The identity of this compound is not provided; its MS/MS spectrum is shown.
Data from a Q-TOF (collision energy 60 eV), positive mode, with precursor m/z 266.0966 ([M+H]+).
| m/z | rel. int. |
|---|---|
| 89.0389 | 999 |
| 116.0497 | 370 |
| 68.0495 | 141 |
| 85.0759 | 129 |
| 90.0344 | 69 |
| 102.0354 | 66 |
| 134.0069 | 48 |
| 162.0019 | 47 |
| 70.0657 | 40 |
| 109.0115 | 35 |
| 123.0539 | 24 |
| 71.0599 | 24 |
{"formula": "C12H15N3O2S", "smiles": "Cc1ccc(C#N)cc1S(=O)(=O)NC1CCNC1"}
